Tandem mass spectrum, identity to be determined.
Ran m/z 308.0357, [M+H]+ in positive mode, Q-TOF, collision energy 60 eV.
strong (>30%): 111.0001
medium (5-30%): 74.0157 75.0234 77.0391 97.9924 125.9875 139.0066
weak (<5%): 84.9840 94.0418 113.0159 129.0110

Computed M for [M+H]+: 308.0357 - 1.0073 = 307.0284
Formula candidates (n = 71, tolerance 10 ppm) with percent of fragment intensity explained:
C11H14ClNO5S +1.0 ppm, 100%
C14H11Cl2N3O +1.6 ppm, 100%
C13H5N7OS +2.6 ppm, 100%
Candidates C11H14ClNO5S and C14H11Cl2N3O share identical fragment coverage; final call C11H14ClNO5S (+1.0 ppm, RDBE 5).
Explained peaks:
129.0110 C6H6ClO+, loss of C5H9NO4S
113.0159 C6H6Cl+, loss of C5H9NO5S
111.0001 C6H4Cl+, loss of C5H11NO5S
77.0391 C6H5+, loss of C5H10ClNO5S; phenyl
75.0234 C6H3+, loss of C5H12ClNO5S
74.0157 C6H2+, loss of C5H13ClNO5S
Observed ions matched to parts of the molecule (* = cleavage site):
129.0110 *Oc1ccc(Cl)cc1*
113.0159 *c1ccc(Cl)cc1*
111.0001 *c1ccc(Cl)cc1*
It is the C11H14ClNO5S compound drawn as COc1ccc(Cl)cc1S(=O)(=O)N(C)CCC(=O)O.
